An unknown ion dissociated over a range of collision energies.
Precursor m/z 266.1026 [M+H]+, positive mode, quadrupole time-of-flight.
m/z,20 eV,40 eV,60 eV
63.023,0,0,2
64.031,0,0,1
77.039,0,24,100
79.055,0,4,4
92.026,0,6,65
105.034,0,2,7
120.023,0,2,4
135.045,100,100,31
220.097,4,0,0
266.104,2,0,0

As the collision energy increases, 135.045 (C8H7O2+) gives way to 77.039 (C6H5+) as the dominant ion.
{"fragments": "135.045 C8H7O2+; 92.026 C6H4O+; 77.039 C6H5+", "formula": "C13H15NO5", "smiles": "COc1ccccc1C(=O)NC1CCOC1C(=O)O", "name": "rac-(2R,3S)-3-(2-methoxybenzamido)oxolane-2-carboxylic acid"}
